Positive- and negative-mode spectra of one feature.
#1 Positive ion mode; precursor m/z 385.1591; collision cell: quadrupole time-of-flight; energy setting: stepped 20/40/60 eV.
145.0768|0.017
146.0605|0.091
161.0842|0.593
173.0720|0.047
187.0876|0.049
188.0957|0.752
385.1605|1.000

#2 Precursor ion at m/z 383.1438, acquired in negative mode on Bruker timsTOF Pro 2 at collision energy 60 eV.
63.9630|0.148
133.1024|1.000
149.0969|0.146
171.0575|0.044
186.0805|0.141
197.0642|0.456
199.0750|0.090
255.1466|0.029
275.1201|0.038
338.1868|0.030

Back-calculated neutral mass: 384.1518 from 385.1591 as [M+H]+, 384.1511 from 383.1438 as [M-H]-.
{"formula": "C21H24N2O3S", "fragments": "from the [M+H]+ precursor, 188.0957 C11H12N2O+; 187.0876 C11H11N2O+; 173.0720 C10H9N2O+; 146.0605 C9H8NO+", "smiles": "CCc1cc(=O)c2cc(NS(=O)(=O)c3ccc(CC(C)C)cc3)ccc2[nH]1"}
